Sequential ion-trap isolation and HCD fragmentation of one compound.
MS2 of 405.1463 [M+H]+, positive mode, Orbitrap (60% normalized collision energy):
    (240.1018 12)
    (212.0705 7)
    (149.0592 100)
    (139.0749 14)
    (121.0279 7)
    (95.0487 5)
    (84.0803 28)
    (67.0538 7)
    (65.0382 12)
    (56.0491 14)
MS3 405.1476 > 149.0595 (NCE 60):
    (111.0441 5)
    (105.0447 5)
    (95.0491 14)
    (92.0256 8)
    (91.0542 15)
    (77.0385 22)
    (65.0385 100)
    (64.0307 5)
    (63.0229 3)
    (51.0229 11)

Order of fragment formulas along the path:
C20H25N2O5S+ -(C11H16N2O3S)-> C9H9O2+
FORMULA: C20H24N2O5S
SMILES: CCOc1cccc(C(=O)Nc2ccc(S(=O)(=O)NCC3CCCO3)cc2)c1
